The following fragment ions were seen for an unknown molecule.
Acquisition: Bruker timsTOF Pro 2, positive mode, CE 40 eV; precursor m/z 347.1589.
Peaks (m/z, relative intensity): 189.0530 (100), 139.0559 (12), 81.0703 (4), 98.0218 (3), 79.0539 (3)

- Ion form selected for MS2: [M+H]+
- Composition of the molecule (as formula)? C16H21F3N2O3
- Canonical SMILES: C1(O)(CCNC(=O)NC(c2ccc(OC)cc2)C(F)(F)F)CCC1
